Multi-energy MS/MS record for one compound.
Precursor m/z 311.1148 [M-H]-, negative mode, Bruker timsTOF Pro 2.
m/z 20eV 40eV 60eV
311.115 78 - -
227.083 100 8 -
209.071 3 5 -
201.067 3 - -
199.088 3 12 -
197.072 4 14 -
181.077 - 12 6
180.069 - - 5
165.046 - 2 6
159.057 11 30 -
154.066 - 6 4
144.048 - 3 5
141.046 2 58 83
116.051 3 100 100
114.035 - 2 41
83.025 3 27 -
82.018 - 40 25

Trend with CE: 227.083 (C13H11N2O2-) dominant early, 116.051 (C8H6N-) dominant late.
Formula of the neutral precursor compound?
C16H16N4O3
Give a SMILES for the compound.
O=C(NC1COCC1Oc1cn[nH]c1)c1cccc2cc[nH]c12
